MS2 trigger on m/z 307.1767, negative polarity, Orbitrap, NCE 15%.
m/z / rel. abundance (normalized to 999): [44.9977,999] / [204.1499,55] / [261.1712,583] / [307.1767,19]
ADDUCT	[M+HCOO]-
NEUTRAL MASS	262.1794
FORMULA	C14H22N4O
FRAGMENTS	261.1712 C14H21N4O-, 204.1499 C12H18N3-
SMILES	CNC(=O)Nc1cnc(N2CCCCC2C)c(C)c1
